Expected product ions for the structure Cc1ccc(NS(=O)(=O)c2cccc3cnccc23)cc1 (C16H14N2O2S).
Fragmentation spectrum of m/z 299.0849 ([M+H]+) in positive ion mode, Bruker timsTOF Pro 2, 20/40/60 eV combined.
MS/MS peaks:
big peaks [30-100%]: 107.074 [C7H9N+],129.058 [C9H7N+],299.085 [C16H15N2O2S+]
mid-size peaks [5-30%]: 102.047,106.066 [C7H8N+],128.050 [C9H6N+]
CCS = 167.7
